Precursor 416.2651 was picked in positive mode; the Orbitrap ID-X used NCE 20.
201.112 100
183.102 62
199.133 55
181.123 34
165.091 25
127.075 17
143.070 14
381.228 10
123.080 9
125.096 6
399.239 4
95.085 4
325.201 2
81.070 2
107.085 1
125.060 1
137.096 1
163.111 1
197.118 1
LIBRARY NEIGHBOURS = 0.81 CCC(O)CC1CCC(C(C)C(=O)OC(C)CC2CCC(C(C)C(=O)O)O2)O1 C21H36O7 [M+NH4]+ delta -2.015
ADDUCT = [M+NH4]+
FORMULA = C21H34O7
CLASS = Dicarboxylic acids and derivatives
SMILES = CCC(CC1CCC(C(C)C(=O)O)O1)OC(=O)C(C)C1CCC(CC(C)=O)O1
